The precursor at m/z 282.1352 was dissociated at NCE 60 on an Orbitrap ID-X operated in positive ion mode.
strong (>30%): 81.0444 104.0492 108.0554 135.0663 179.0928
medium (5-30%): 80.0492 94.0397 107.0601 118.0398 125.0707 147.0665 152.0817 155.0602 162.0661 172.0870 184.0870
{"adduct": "[M+H]+", "candidate_formulas": "C7H17ClFN9 (-0.1 ppm), C15H15N5O (+0.9 ppm), C11H20FNO6 (+1.6 ppm); 8 CHNOPSFCl formulas within 5 ppm", "formula": "C15H15N5O", "fragments": "172.0870 C10H10N3+; 155.0602 C10H7N2+; 108.0554 C5H6N3+; 94.0397 C4H4N3+; 81.0444 C4H5N2+; 80.0492 C5H6N+", "groups": "alcohol; benzene ring; pyrazole; pyrimidine", "smiles": "n1cc(Nc2ccnc(-c3ccccc3)n2)cn1CCO"}
